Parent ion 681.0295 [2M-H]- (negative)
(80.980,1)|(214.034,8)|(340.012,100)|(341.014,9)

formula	C14H12FNO4S2
fragments	340.012 C14H11FNO4S2-, 214.034 C9H9FNO2S-
smiles	O=C(O)c1csc(S(=O)(=O)N2CCCc3ccc(F)cc32)c1
instrument	Bruker timsTOF Pro 2
collision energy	20 eV
ccs	233.8
